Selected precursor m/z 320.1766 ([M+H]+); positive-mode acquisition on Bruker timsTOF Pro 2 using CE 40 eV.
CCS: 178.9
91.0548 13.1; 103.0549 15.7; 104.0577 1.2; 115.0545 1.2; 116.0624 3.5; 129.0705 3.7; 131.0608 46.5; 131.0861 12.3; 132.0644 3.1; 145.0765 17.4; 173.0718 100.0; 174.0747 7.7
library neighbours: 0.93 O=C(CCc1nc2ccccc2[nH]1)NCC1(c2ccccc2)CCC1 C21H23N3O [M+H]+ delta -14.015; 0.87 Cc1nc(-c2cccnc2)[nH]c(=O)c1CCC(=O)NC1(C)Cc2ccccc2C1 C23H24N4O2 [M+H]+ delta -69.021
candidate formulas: C17H22FN3O2 (-0.9 ppm), C18H26NO2P (-2.5 ppm), C20H21N3O (+2.7 ppm); 22 CHNOPSFCl formulas within 10 ppm
formula: C20H21N3O
fragments: 173.0718 C10H9N2O+, 145.0765 C9H9N2+, 131.0608 C8H7N2+, 103.0549 C8H7+, 91.0548 C7H7+
smiles: O=C(CCc1nc2ccccc2[nH]1)NCC1(c2ccccc2)CC1
name: 3-(1H-1,3-benzodiazol-2-yl)-N-[(1-phenylcyclopropyl)methyl]propanamide
